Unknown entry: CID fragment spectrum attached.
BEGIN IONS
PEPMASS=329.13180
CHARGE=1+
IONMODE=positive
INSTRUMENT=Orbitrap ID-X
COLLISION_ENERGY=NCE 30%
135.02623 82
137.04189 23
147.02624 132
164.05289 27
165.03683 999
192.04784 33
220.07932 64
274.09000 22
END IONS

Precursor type [M+H]+; M(neutral) = 329.13180 - 1.0073 = 328.1245 Da.
Elemental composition C18H20N2O2S (-0.1 ppm, RDBE 10), picked from 27 formulas within 5 ppm.
How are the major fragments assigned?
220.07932 C12H14NOS+, loss of C6H7NO
192.04784 C10H10NOS+, loss of C8H11NO
165.03683 C9H9OS+, loss of C9H12N2O
147.02624 C9H7S+, loss of C9H14N2O2
135.02623 C8H7S+, loss of C10H14N2O2
The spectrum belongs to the C18H20N2O2S compound O(c1ccnc(C)c1)C1CN(C(=O)c2ccccc2SCC)C1.
